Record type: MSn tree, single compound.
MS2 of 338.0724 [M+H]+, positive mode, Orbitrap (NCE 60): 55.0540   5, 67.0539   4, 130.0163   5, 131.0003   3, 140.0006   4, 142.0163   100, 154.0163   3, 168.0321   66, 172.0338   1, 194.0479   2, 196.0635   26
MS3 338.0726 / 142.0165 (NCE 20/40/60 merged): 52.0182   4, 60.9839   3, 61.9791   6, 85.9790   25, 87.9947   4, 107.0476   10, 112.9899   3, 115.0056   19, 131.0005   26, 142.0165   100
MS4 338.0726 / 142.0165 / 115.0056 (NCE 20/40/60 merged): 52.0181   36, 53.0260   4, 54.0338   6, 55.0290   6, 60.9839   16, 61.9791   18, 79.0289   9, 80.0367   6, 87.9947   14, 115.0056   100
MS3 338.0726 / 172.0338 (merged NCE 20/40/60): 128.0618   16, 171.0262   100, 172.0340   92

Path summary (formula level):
C15H17ClN3O2S+, minus C10H12O2S gives C5H5ClN3+, minus CHN gives C4H4ClN2+
C15H17ClN3O2S+, minus C4H9ClN3O2 gives C11H8S+
Elemental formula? C15H16ClN3O2S. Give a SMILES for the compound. c1ccc(S(=O)(=O)C2CCN(c3ncc(Cl)cn3)CC2)cc1.
